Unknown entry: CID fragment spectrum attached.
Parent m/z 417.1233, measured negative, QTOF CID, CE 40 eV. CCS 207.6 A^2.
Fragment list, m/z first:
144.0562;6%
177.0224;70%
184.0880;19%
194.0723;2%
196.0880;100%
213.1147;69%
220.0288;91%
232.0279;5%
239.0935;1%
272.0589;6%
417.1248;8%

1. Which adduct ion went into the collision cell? [M-H]-
2. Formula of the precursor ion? C22H18ClN6O-
3. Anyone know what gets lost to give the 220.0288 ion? C12H11N3
4. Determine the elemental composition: C22H19ClN6O
5. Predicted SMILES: n1c(-c2ccccc2)n[nH]c1C1CCCN1C(=O)c1cc(-c2ccccc2Cl)[nH]n1
